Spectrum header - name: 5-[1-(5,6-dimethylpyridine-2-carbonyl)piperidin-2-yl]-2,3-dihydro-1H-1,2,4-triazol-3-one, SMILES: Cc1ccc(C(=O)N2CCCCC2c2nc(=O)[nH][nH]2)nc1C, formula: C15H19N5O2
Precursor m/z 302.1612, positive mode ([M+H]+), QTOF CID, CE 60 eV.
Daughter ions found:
77.039[74] (C6H5+); 79.054[60]; 84.081[4] (C5H10N+); 106.065[100] (C7H8N+); 124.076[2]; 133.076[3] (C8H9N2+)
Collision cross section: 173.3
